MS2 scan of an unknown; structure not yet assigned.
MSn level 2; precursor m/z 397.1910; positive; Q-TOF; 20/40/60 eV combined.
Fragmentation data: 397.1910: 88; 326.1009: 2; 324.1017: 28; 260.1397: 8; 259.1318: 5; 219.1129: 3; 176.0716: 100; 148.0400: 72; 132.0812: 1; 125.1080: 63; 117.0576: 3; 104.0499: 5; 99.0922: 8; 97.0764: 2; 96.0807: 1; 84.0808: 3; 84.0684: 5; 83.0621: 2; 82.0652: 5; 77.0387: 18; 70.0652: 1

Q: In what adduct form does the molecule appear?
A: [M+H]+
Q: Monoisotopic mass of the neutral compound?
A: 396.1831
Q: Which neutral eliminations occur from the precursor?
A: C4H11N (diethylamine) to 324.1017
Q: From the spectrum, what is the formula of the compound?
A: C18H28N4O4S
Q: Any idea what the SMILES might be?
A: CCN(CC)S(=O)(=O)N1CCN(CCCn2c(=O)oc3ccccc32)CC1
